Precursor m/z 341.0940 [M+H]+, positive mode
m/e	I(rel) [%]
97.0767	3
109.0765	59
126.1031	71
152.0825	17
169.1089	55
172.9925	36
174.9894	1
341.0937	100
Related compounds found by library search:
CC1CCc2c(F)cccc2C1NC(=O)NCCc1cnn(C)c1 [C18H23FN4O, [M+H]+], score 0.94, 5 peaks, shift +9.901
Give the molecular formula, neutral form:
C15H18Cl2N4O
Which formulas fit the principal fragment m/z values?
169.1089 C7H13N4O+, 126.1031 C6H12N3+, 109.0765 C6H9N2+
Annotated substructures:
urea; benzene ring; pyrazole; aryl chloride
Deduced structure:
CC(NC(=O)NCCc1ccnn1C)c1ccc(Cl)c(Cl)c1
Proper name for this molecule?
1-[1-(3,4-dichlorophenyl)ethyl]-3-[2-(1-methyl-1H-pyrazol-5-yl)ethyl]urea
MS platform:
Bruker timsTOF Pro 2
Which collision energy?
20 eV
Collision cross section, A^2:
166.9
